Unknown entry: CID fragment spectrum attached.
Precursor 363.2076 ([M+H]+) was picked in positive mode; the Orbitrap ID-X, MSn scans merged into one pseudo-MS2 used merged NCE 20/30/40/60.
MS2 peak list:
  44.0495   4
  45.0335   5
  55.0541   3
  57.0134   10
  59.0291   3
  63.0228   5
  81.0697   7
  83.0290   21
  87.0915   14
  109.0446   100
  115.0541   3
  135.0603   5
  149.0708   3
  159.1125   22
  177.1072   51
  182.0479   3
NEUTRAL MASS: 362.2006
FRAGMENTS: 177.1072 C12H14F+; 159.1125 C7H15N2O2+; 109.0446 C7H6F+
DIAGNOSTIC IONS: 109.0446 = fluorobenzyl
FORMULA: C20H27FN2O3
SMILES: CC(O)C(=O)N1CCN(C(=O)C2(c3ccc(F)cc3)CCCCC2)CC1
